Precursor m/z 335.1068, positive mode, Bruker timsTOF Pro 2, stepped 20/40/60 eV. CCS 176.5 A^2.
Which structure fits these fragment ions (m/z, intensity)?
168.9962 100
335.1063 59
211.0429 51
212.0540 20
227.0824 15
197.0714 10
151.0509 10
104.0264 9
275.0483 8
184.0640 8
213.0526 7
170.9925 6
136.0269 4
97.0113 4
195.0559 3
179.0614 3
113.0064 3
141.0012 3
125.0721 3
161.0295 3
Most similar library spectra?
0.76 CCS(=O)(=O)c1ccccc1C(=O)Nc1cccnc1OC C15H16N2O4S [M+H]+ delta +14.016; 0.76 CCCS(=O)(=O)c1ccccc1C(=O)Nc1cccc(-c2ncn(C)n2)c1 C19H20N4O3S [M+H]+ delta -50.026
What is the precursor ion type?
[M+H]+
Which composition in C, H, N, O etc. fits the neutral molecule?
C16H18N2O4S
What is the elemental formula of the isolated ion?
C16H19N2O4S+
Major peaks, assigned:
275.0483 C13H11N2O3S+, 227.0824 C13H11N2O2+, 211.0429 C10H11O3S+, 197.0714 C12H9N2O+, 168.9962 C7H5O3S+, 151.0509 C7H7N2O2+, 136.0269 C6H4N2O2+, 104.0264 C7H4O+
Annotation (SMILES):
CCCS(=O)(=O)c1ccccc1C(=O)Nc1ccc(OC)nc1
